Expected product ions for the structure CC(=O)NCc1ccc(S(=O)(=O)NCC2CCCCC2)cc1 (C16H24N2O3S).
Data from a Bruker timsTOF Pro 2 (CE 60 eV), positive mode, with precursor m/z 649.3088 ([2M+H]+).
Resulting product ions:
+++ [over 30%]: 148.076 / 164.071 / 202.159 / 212.038 / 229.064
++ [5 to 30%]: 97.101 / 106.066 / 170.027
+ [up to 5%]: 112.112 / 122.061
Ion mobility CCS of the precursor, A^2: 256.9
